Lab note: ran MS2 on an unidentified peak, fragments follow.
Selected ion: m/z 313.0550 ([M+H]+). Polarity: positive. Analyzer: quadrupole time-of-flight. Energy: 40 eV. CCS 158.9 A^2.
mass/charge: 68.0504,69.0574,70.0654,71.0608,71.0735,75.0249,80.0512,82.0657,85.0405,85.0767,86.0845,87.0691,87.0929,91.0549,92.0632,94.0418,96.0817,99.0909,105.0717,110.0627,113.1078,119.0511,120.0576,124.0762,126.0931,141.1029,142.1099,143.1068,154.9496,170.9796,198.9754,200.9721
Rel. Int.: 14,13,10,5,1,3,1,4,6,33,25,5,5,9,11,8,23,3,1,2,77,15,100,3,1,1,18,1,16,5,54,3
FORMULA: C13H17BrN2O2
SMILES: CC(Oc1ccccc1Br)C(=O)N1CCC(N)C1
NAME: 1-[(3R)-3-aminopyrrolidin-1-yl]-2-(2-bromophenoxy)propan-1-one
